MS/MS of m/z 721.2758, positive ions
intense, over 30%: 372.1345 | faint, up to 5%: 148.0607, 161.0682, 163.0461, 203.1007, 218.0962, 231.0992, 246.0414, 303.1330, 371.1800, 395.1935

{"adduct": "[2M+Na]+", "neutral_mass": "349.1438", "formula": "C17H20FN3O4", "smiles": "CC(C)c1nnc(C2COCCN2C(=O)COc2ccc(F)cc2)o1", "instrument": "Bruker timsTOF Pro 2", "collision_energy": "60 eV", "ccs": "254.3"}
